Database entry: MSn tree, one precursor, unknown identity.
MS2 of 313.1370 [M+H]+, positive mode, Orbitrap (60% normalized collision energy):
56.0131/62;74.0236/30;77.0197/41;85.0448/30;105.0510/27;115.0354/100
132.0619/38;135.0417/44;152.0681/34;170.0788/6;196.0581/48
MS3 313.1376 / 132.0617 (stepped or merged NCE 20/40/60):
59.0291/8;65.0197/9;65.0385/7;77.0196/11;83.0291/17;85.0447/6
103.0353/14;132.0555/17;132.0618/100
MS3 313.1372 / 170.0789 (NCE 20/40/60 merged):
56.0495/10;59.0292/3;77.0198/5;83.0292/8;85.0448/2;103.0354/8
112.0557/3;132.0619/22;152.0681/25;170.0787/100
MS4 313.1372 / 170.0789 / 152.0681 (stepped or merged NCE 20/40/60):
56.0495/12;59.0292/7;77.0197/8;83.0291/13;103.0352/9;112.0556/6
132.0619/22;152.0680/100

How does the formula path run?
C12H20F3N2O4+, minus C6H12FNO4 gives C6H8F2N+
C12H20F3N2O4+, minus C6H9NO3 gives C6H11F3NO+, minus H2O gives C6H9F3N+
Formula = C12H19F3N2O4
Smiles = O=C(NCC1COCCO1)N1CCC(O)(C(F)(F)F)CC1
